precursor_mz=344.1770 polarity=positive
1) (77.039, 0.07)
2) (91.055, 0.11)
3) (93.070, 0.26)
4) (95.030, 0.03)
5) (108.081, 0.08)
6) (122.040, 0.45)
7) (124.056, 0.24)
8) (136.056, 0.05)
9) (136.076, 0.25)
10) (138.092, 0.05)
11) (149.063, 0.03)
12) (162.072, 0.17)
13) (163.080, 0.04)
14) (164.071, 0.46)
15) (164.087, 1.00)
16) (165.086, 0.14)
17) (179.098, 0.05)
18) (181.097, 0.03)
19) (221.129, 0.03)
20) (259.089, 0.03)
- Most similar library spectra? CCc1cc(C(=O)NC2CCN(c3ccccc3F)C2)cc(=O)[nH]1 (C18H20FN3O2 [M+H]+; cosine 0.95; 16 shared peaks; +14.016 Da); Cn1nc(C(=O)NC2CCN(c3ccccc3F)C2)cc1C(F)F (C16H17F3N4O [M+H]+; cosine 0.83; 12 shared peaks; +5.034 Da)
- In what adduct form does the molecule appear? [M+H]+
- Neutral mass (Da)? 343.1696
- Candidate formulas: C13H30ClN3O3S (+0.2 ppm), C19H22FN3O2 (+0.3 ppm), C11H26FN5O4S (+2.2 ppm), C14H23ClFN7 (+2.8 ppm); 41 CHNOPSFCl formulas within 10 ppm
- Formula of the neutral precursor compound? C19H22FN3O2
- Parent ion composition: C19H23FN3O2+
- Assigned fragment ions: 164.087 C10H11FN+, 164.071 C9H10NO2+, 122.040 C7H5FN+
- Neutral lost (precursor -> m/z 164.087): C9H12N2O2
- Anyone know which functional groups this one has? amide, aniline nitrogen, benzene ring, pyridine, pyrrolidine, aryl fluoride
- Deduced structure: c1(N2CCC(NC(=O)c3cc(CCC)[nH]c(=O)c3)C2)ccccc1F
- Instrument: Bruker timsTOF Pro 2
- Which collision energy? 40 eV
- Collision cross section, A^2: 190.2
